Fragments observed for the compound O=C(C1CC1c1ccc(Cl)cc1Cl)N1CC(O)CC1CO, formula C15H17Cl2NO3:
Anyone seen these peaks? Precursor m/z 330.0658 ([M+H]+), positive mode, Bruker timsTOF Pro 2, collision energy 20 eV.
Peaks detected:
82.0655 (2, C5H8N+), 100.0762 (37, C5H10NO+), 118.0867 (65, C5H12NO2+), 177.0105 (3, C10H6ClO+), 178.0181 (19), 212.9872 (32, C10H7Cl2O+), 312.0555 (24, C15H16Cl2NO2+), 330.0660 (100, C15H18Cl2NO3+)
